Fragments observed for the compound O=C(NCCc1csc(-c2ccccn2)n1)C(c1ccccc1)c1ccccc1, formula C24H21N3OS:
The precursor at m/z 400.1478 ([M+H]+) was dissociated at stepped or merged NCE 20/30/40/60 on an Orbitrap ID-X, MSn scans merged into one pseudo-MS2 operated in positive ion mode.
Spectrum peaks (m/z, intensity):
[44.979, 35], [85.011, 31], [105.045, 14], [145.076, 14], [151.054, 10], [152.062, 76], [165.070, 27] C13H9+, [167.085, 63] C13H11+, [177.048, 65] C9H9N2S+, [189.048, 100] C10H9N2S+, [206.075, 59] C10H12N3S+, [400.148, 12] C24H22N3OS+.
